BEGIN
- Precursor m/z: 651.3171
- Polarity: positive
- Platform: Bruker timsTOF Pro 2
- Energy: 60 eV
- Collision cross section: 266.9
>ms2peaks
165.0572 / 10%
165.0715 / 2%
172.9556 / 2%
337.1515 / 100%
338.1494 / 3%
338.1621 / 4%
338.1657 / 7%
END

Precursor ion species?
[2M+Na]+
Enter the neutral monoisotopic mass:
314.1630
Candidate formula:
C18H22N2O3
Annotation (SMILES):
COc1cc(OC)cc(C(=O)N2CCC(n3cccc3)CC2)c1
